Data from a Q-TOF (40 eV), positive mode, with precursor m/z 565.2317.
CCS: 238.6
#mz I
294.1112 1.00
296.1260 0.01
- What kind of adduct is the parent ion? [2M+Na]+
- Enter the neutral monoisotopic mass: 271.1208
- What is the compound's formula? C16H17NO3
- Assigned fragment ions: 294.1112 C16H17NNaO3+
